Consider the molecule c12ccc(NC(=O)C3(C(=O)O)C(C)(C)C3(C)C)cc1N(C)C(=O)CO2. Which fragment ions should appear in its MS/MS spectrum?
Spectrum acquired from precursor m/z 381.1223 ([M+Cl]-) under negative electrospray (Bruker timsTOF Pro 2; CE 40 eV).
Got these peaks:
93.033[44],
93.036[26] [C6H5O-],
106.032[38],
107.035[85],
108.045[35] [C6H6NO-],
120.043[312],
120.048[41],
135.056[999] [C7H7N2O-],
177.066[961] [C9H9N2O2-],
244.127[46],
244.132[72] [C15H18NO2-],
244.159[28],
259.143[183] [C15H19N2O2-],
301.155[508] [C17H21N2O3-]
Ion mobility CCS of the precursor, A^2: 191.5
